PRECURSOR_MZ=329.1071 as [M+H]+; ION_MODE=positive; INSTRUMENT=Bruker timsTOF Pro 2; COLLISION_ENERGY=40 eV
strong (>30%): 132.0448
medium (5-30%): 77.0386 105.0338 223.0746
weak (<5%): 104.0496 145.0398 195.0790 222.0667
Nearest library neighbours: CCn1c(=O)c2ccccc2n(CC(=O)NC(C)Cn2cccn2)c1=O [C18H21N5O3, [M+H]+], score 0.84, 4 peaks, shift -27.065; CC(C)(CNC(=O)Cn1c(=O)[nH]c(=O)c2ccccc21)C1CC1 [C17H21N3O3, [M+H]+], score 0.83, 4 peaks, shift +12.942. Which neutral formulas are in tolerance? C8H18ClFN8OS (+0.4 ppm), C14H10F2N8 (+0.5 ppm), C16H16N4O2S (+1.3 ppm), C14H15F3N4S (+8.8 ppm), C13H26ClO3PS (-9.3 ppm); 73 CHNOPSFCl formulas within 10 ppm. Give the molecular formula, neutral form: C16H16N4O2S. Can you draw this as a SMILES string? CN(C)C(=O)c1ccccc1NCc1nc(-c2cccs2)no1.
